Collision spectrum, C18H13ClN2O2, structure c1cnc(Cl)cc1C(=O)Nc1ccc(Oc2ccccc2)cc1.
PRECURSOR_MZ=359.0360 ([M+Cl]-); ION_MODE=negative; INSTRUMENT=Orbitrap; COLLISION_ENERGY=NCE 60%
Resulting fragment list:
41.998 → 10 CNO-, 111.995 → 100 C5H3ClN-, 134.024 → 15, 210.055 → 16 C13H8NO2-, 246.019 → 9 C12H7ClN2O2-
